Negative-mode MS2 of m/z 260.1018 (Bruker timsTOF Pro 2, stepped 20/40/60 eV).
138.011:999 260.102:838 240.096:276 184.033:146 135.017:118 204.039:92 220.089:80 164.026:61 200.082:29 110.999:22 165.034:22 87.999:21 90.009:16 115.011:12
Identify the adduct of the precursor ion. [M-H]-
Neutral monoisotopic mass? 261.1089
Formula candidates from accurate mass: C11H14F3N3O (+0.7 ppm), C8H15F4N3O2 (-3.7 ppm), C14H13F2N3 (+5.1 ppm); 15 CHNOPSFCl formulas within 10 ppm
Which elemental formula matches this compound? C11H14F3N3O
What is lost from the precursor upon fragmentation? FH (hydrogen fluoride) to 240.096
Structural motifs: amide; imidazole; trifluoromethyl
Structure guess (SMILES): CC1(C)CCC1NC(=O)c1nc[nH]c1C(F)(F)F
